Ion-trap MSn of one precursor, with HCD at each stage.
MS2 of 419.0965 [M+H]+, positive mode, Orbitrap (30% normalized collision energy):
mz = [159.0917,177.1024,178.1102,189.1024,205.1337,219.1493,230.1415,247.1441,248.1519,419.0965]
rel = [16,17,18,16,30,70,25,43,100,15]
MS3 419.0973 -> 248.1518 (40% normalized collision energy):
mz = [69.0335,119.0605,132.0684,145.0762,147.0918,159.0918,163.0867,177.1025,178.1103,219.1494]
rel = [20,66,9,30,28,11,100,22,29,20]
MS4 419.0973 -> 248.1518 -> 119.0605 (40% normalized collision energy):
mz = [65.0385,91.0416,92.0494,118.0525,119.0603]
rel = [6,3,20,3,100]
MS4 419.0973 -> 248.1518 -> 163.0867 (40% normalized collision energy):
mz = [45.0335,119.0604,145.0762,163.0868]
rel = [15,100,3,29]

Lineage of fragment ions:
C20H24BrN2O3+ -(C6H4BrO)-> C14H20N2O2+ -(C7H13O2)-> C7H7N2+
C20H24BrN2O3+ -(C6H4BrO)-> C14H20N2O2+ -(C5H9O)-> C9H11N2O+
MolecularFormula: C20H23BrN2O3
Which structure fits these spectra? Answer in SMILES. CC(C)(Oc1ccc(Br)cc1)C(=O)Nc1ccccc1N1CCOCC1
